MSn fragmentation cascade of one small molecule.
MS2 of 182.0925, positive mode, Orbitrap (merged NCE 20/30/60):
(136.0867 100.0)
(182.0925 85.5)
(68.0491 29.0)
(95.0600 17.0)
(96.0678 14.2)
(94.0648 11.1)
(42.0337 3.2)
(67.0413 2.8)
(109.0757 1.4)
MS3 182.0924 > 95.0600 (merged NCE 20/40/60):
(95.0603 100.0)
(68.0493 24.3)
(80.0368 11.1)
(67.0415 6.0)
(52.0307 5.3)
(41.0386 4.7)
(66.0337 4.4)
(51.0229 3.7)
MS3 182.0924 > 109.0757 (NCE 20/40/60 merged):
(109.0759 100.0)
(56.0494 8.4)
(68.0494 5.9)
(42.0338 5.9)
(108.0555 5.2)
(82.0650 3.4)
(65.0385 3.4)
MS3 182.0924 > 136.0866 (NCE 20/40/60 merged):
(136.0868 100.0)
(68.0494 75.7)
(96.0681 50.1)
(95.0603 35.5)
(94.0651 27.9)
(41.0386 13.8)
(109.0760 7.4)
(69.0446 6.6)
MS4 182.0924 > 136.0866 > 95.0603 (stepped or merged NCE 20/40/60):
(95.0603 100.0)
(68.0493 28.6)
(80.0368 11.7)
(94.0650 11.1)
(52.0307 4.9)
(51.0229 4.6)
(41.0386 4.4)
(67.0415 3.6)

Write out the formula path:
C8H12N3O2+ -(CH2O2)-> C7H10N3+ -(C2H3N)-> C5H7N2+
Q: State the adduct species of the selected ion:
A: [M+H]+
Q: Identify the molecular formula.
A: C8H11N3O2
Q: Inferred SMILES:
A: Cn1nc(C2CC2)nc1CC(=O)O
